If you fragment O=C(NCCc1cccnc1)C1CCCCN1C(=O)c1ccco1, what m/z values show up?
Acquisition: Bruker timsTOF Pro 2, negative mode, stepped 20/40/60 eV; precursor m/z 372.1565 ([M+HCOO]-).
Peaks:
153.0688 37 C7H9N2O2-
258.1249 999 C14H16N3O2-
258.1391 126
326.1520 123 C18H20N3O3-
326.1576 23
